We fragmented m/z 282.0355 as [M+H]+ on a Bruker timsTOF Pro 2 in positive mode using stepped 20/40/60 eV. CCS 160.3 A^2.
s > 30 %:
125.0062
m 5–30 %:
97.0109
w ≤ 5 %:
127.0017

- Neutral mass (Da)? 281.0277
- Neutral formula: C13H12ClNO2S
- Precursor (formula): C13H13ClNO2S+
- Which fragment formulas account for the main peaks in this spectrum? 125.0062 C6H5OS+; 97.0109 C5H5S+
- m/z 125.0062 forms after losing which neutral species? C7H8ClNO
- Tentative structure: COc1ccc(Cl)cc1NC(=O)c1ccc(C)s1
